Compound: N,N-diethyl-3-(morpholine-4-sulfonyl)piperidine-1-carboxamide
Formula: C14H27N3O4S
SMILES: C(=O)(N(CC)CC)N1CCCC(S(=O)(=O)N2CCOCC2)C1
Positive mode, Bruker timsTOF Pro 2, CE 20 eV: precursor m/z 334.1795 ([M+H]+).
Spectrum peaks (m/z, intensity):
strong (>30%): 100.0765 [C5H10NO+] 247.1116 [C10H19N2O3S+] 334.1799 [C14H28N3O4S+]
medium (5-30%): 183.1498 [C10H19N2O+] 261.0914 [C10H17N2O4S+]
weak (<5%): 197.1292
